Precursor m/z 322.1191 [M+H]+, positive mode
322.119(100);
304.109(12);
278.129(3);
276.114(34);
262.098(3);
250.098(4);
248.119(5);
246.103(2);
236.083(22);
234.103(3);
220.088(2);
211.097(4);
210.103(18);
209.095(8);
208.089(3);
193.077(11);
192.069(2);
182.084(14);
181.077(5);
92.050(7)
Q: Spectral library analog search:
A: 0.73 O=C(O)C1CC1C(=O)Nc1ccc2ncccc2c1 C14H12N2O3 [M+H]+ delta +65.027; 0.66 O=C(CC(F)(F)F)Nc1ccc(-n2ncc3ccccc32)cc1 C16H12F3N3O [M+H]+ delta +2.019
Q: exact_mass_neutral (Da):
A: 321.1113
Q: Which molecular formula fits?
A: C18H15N3O3
Q: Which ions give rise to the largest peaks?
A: 304.109 C18H14N3O2+, 276.114 C17H14N3O+, 236.083 C14H10N3O+, 210.103 C13H12N3+, 193.077 C13H9N2+
Q: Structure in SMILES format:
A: O=C(O)C1CC1C(=O)Nc1cccc(-c2nc3ccccc3[nH]2)c1
Q: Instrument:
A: Bruker timsTOF Pro 2
Q: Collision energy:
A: 20/40/60 eV combined
Q: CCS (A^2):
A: 179.5
